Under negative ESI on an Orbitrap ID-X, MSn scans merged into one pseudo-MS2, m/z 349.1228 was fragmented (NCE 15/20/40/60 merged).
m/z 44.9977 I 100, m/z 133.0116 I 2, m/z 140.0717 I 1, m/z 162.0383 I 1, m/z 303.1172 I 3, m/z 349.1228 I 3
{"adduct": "[M+HCOO]-", "neutral_mass": "304.1245", "candidate_formulas": "C16H20N2O2S (+0.2 ppm), C11H23F2O5P (-1.7 ppm), C9H23ClFN4O2P (+4.9 ppm); 21 CHNOPSFCl formulas within 5 ppm", "formula": "C16H20N2O2S", "fragments": "303.1172 C16H19N2O2S-"}
